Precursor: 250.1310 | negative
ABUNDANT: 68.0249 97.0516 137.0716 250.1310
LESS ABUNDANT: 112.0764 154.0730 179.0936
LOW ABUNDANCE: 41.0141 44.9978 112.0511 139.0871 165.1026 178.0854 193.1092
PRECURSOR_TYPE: [M-H]-
Chemical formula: C11H17N5O2
Assign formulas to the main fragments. 179.0936 C8H11N4O-, 154.0730 C5H8N5O-, 112.0764 C6H10NO-, 97.0516 C3H5N4-, 68.0249 C2H2N3-
SMILES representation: CNC(=O)Cn1cnc(NC(=O)CCC2CC2)n1
Instrument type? Orbitrap ID-X
Energy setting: NCE 20
